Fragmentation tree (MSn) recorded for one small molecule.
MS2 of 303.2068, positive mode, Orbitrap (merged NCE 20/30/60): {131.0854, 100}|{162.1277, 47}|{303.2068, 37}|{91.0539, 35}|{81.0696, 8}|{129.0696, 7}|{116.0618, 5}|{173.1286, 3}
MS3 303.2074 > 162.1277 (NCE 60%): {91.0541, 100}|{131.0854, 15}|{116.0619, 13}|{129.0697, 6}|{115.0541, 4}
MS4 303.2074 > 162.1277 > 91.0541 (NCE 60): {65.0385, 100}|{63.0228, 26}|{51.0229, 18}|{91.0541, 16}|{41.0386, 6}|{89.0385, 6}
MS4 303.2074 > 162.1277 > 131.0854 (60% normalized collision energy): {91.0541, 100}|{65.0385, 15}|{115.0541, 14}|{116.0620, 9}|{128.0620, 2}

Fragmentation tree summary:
C18H27N2O2+ -(C7H11NO2)-> C11H16N+ -(C4H9N)-> C7H7+
C18H27N2O2+ -(C7H11NO2)-> C11H16N+ -(CH5N)-> C10H11+
Question: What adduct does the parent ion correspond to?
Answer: [M+H]+
Question: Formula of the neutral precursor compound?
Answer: C18H26N2O2
Question: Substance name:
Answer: 3-methyl-1-[(1r,4r)-4-hydroxycyclohexyl]-3-(1,2,3,4-tetrahydronaphthalen-2-yl)urea
Question: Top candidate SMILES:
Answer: CN(C(=O)NC1CCC(O)CC1)C1CCc2ccccc2C1
